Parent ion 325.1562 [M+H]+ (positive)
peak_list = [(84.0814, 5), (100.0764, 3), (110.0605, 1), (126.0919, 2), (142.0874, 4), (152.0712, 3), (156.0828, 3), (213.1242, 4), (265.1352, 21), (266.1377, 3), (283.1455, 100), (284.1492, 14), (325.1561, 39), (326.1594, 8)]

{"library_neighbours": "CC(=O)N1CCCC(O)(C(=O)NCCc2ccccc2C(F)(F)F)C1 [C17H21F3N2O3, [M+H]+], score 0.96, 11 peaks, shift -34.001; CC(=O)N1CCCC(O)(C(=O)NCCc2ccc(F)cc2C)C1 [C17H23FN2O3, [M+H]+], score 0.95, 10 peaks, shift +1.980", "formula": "C16H21FN2O4", "fragments": "283.1455 C14H20FN2O3+; 265.1352 C14H18FN2O2+; 142.0874 C7H12NO2+; 100.0764 C5H10NO+; 84.0814 C5H10N+", "neutral_losses": "C2H2O (ketene) to 283.1455", "rdbe": "7", "smiles": "CC(=O)N1CCCC(O)(C(=O)NCCOc2cccc(F)c2)C1", "name": "1-acetyl-N-[2-(3-fluorophenoxy)ethyl]-3-hydroxypiperidine-3-carboxamide", "instrument": "Bruker timsTOF Pro 2", "collision_energy": "20 eV", "ccs": "170.8"}
